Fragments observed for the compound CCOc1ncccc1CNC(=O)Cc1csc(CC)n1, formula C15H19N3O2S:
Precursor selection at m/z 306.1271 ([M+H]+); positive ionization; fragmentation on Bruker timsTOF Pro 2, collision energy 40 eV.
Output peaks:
108.045=100 (C6H6NO+);80.049=33 (C5H6N+);136.076=30 (C8H10NO+);92.050=28 (C6H6N+);126.038=16 (C6H8NS+);78.034=5 (C5H4N+);154.033=4 (C7H8NOS+);70.996=4
Collision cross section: 176.0
